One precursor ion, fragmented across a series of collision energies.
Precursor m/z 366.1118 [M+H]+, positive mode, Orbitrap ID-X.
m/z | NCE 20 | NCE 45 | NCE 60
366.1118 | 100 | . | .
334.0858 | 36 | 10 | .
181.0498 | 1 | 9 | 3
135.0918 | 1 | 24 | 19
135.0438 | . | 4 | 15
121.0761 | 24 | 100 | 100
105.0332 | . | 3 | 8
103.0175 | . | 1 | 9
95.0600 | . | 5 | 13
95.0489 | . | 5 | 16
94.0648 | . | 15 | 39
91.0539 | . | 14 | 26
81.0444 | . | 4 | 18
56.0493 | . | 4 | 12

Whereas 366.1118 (C16H20N3O5S+) is the most intense fragment under gentle conditions, 121.0761 (C7H9N2+) prevails under harsh ones.
formula	C16H19N3O5S
smiles	COC(=O)c1ccc(OC)c(S(=O)(=O)NC2CCn3nccc3C2)c1
